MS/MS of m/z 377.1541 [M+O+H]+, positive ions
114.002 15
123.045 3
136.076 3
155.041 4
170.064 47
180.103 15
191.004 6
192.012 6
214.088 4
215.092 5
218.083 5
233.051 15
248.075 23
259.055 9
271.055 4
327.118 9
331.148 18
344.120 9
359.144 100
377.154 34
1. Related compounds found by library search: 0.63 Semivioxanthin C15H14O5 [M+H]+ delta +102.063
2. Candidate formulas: C16H31ClF2S2 (-1.3 ppm), C19H24N2O3S (+3.2 ppm), C14H25ClN6OS (+5.6 ppm), C13H25N6O2PS (+6.0 ppm); 85 CHNOPSFCl formulas within 10 ppm
3. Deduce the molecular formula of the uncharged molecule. C19H24N2O3S
4. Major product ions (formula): 359.144 C19H23N2O3S+; 344.120 C18H20N2O3S+; 331.148 C18H23N2O2S+; 327.118 C18H19N2O2S+; 259.055 C13H11N2O2S+; 218.083 C12H12NO3+; 180.103 C10H14NO2+; 170.064 C8H12NOS+
5. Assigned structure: COc1ccc2c(c1)N(C(=O)Cc1csc(C(C)(C)C)n1)CC(C)O2
6. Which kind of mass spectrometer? Bruker timsTOF Pro 2
7. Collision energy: 20/40/60 eV combined
8. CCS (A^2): 189.5
